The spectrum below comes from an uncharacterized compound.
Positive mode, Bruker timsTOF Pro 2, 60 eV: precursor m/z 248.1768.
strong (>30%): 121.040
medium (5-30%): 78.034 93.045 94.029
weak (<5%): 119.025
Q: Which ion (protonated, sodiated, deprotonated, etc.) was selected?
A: [M+H]+
Q: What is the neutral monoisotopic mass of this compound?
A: 247.1685
Q: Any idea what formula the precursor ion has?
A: C14H22N3O+
Q: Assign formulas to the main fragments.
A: 121.040 C6H5N2O+; 94.029 C5H4NO+; 93.045 C5H5N2+; 78.034 C5H4N+
Q: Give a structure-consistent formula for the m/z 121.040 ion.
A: C6H5N2O+
Q: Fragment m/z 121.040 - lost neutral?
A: C8H17N
Q: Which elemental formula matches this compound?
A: C14H21N3O
Q: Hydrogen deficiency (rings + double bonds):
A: 6
Q: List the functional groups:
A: urea, pyridine
Q: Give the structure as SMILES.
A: CC1CCCC(C)N(C(=O)Nc2cccnc2)C1
